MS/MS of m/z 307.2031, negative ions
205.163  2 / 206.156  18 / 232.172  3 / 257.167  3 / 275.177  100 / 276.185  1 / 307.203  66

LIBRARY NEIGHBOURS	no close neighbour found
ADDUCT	[M-H]-
FORMULA	C17H28N2O3
SMILES	COCC(NC(=O)C12CC3CC(C)(CC(C)(C3)C1)C2)C(N)=O
INSTRUMENT	Bruker timsTOF Pro 2
COLLISION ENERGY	20/40/60 eV combined
CCS	178.4
